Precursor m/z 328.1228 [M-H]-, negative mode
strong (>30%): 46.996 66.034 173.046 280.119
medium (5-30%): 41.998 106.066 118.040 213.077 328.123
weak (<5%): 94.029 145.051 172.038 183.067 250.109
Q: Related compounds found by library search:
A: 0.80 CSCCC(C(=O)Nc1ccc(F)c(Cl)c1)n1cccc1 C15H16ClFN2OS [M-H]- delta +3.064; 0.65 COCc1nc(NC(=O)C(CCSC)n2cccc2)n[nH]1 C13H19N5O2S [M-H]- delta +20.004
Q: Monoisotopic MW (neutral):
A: 329.1310
Q: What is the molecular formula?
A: C16H19N5OS
Q: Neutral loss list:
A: CH4S (methanethiol) to 280.119
Q: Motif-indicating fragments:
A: 41.998 = cyanate
Q: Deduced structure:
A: CSCCC(C(=O)NCc1nnc2ccccn12)n1cccc1
Q: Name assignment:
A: 4-(methylsulfanyl)-2-(1H-pyrrol-1-yl)-N-([1,2,4]triazolo[4,3-a]pyridin-3-ylmethyl)butanamide
Q: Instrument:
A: Orbitrap ID-X
Q: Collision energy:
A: 30% (normalized)
